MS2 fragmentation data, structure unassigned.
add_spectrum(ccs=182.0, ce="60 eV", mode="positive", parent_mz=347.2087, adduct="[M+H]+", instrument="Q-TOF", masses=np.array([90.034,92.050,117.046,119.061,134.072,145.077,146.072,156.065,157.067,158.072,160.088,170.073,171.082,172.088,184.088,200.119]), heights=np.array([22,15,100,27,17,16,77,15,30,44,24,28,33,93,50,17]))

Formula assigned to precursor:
C18H27N4O3+
m/z 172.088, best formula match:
C10H10N3+
Give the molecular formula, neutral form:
C18H26N4O3
Propose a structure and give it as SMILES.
Cc1ccnc(N2CC(COCC(=O)N(C)C)OC(C)(C)C2)c1C#N
